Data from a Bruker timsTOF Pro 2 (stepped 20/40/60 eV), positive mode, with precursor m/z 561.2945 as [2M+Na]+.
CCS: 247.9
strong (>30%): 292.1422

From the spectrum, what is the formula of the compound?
C16H19N3O
